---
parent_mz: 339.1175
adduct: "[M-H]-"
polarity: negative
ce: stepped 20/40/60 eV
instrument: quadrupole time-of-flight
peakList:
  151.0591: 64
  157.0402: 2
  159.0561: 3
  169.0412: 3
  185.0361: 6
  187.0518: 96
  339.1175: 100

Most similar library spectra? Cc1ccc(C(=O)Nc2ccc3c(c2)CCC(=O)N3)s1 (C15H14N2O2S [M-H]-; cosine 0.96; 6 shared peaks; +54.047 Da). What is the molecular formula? C19H20N2O2S. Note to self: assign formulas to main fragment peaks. 187.0518 C10H7N2O2-, 169.0412 C10H5N2O-, 159.0561 C9H7N2O-, 151.0591 C9H11S-. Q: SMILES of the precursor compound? O=C1CCc2cc(NC(=O)c3cc4c(s3)CCCCC4)ccc2N1.
